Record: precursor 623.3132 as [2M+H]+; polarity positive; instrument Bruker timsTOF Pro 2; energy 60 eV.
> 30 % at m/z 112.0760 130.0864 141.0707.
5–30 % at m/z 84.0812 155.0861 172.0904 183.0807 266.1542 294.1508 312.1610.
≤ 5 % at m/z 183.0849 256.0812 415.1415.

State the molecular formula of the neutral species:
C19H21NO3
Assigned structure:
O=C(O)C1CCCN(C(=O)CCc2ccc3ccccc3c2)C1
Name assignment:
1-[3-(naphthalen-2-yl)propanoyl]piperidine-3-carboxylic acid
